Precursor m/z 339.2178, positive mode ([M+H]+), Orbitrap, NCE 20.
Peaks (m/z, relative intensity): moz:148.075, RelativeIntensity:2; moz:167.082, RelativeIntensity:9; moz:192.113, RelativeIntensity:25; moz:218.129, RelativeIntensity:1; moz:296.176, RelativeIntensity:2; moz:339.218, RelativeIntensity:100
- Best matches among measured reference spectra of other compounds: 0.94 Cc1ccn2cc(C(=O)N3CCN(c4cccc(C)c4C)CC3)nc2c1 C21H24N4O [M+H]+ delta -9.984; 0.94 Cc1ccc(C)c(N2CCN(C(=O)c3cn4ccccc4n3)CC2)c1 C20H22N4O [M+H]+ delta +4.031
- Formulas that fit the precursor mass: C20H26N4O (-0.4 ppm), C17H35FOS2 (-2.4 ppm), C17H27FN4O2 (-3.8 ppm), C17H32F2O2S (+4.2 ppm); 12 CHNOPSFCl formulas within 5 ppm
- Molecular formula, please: C20H26N4O
- Any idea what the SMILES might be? Cc1cccc(N2CCN(C(=O)c3cn4c(n3)CCCC4)CC2)c1C
- What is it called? 1-(2,3-DIMETHYLPHENYL)-4-{5H,6H,7H,8H-IMIDAZO[1,2-A]PYRIDINE-2-CARBONYL}PIPERAZINE
